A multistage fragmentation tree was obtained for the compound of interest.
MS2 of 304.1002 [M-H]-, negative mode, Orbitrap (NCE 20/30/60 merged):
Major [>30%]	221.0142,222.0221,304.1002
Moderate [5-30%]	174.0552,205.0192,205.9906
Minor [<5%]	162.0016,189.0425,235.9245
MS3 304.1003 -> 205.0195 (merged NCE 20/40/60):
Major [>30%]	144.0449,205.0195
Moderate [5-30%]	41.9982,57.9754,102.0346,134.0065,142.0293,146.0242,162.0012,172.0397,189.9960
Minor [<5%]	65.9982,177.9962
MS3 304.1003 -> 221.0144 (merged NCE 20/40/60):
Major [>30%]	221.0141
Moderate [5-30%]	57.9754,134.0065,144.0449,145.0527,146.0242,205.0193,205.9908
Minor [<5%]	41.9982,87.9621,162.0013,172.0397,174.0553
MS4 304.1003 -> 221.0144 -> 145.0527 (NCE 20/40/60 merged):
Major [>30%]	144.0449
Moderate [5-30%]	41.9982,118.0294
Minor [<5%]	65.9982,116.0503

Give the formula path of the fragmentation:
C16H18NO3S- -(C6H11O)-> C10H7NO2S-
C16H18NO3S- -(C6H11)-> C10H7NO3S- -(CO2S)-> C9H7NO-
Which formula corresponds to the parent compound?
C16H19NO3S
What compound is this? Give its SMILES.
Cn1c(=O)c([S+]([O-])C2CCCCC2)c(O)c2ccccc21
